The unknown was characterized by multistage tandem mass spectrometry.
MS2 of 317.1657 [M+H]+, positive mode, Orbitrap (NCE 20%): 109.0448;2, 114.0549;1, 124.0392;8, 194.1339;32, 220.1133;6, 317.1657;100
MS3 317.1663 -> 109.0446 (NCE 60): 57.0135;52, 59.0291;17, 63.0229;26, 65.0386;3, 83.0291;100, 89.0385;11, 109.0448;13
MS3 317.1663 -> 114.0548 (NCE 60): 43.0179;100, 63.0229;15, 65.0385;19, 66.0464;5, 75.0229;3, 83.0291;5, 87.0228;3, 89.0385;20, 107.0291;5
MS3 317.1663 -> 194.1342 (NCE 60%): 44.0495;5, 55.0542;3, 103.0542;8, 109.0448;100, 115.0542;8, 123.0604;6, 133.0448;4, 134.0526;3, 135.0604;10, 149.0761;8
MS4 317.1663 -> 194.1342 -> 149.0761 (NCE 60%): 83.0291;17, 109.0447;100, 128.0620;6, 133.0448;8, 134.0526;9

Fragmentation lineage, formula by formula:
C18H22FN2O2+ -(C11H16N2O2)-> C7H6F+
C18H22FN2O2+ -(C6H5NO2)-> C12H17FN+ -(C2H7N)-> C10H10F+
Formula: C18H21FN2O2
Smiles: Cc1cc(CC(=O)N2CCCC(c3ccc(F)cc3)CC2)no1
